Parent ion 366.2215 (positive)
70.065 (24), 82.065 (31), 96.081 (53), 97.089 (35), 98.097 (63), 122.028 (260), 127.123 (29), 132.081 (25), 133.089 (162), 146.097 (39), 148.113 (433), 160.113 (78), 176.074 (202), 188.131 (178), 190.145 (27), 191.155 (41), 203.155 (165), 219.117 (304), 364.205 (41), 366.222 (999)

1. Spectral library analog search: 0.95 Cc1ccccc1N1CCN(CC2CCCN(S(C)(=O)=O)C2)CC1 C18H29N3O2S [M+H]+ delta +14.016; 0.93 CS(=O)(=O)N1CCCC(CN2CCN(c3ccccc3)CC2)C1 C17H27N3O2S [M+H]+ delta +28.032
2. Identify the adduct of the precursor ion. [M+H]+
3. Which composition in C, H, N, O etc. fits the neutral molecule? C19H31N3O2S
4. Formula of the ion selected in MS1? C19H32N3O2S+
5. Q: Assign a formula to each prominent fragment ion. 203.155 C13H19N2+; 188.131 C12H16N2+; 176.074 C7H14NO2S+; 148.113 C10H14N+; 122.028 C3H8NO2S+
6. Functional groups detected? tertiary amine; aniline nitrogen; sulfonamide; benzene ring; piperidine; piperazine
7. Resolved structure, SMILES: N1(S(C)(=O)=O)CCCC(CN2CCN(c3cccc(C)c3C)CC2)C1
8. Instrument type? Bruker timsTOF Pro 2
9. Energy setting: 40 eV
10. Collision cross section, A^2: 190.8
